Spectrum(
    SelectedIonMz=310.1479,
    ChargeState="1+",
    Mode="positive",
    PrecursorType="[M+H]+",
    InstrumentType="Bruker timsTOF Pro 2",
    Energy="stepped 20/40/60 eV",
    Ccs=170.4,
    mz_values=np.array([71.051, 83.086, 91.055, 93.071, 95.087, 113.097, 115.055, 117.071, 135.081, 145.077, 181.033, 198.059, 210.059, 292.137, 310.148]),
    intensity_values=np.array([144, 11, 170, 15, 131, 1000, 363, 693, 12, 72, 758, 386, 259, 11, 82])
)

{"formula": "C16H23NO3S", "groups": "sulfonamide; benzene ring", "smiles": "CC(NS(=O)(=O)c1ccc2c(c1)CCC2)C1CCCOC1", "name": "N-[1-(oxan-3-yl)ethyl]-2,3-dihydro-1H-indene-5-sulfonamide"}
